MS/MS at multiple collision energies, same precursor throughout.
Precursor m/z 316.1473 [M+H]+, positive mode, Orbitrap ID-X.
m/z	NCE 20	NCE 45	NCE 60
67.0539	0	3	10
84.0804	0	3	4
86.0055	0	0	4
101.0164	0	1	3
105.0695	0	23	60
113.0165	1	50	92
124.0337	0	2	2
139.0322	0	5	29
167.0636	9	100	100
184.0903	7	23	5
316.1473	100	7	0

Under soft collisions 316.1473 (C17H22N3OS+) leads; under hard collisions 167.0636 (C8H11N2S+) leads.
FORMULA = C17H21N3OS
SMILES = Cc1cccc(CC(=O)NCC2CCCN2c2nccs2)c1
